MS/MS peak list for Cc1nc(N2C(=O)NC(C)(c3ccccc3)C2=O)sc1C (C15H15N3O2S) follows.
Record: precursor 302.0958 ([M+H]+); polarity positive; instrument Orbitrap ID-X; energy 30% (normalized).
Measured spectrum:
302.096 | 9%; 259.090 | 13%; 241.080 | 2%; 231.095 | 18%; 155.027 | 99%; 141.048 | 5%; 120.081 | 100%; 103.054 | 6%; 62.018 | 19%
